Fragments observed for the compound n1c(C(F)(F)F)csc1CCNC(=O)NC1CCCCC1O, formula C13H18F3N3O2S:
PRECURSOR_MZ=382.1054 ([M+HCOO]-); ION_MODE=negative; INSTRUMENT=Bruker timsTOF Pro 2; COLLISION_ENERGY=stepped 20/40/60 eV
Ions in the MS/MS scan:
[112.077, 2], [114.092, 4], [140.072, 6], [157.098, 100], [165.994, 4], [336.099, 9], [382.105, 10]
Collision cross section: 185.4
